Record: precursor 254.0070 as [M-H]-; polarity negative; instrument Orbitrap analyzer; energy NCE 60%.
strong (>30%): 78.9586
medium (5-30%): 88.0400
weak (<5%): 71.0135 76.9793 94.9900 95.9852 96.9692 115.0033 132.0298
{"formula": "C6H10NO8P", "smiles": "O=C(O)CC(NC(=O)CP(=O)(O)O)C(=O)O", "name": "Sparfosic acid"}
